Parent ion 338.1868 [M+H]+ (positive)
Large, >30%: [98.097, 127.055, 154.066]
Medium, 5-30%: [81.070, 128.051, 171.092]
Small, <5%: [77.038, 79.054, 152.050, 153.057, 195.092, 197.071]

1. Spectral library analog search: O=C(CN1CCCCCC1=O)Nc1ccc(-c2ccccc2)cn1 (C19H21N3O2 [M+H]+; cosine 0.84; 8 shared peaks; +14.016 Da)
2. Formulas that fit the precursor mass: C14H29Cl2N5 (-1.4 ppm), C20H23N3O2 (+1.5 ppm), C17H24F5N (-10.0 ppm); 30 CHNOPSFCl formulas within 10 ppm
3. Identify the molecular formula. C20H23N3O2
4. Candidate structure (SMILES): CC(=O)NC1(C(=O)Nc2ccc(-c3ccccc3)cn2)CCCCC1
5. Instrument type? Bruker timsTOF Pro 2
6. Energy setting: 60 eV
7. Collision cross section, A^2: 187.3
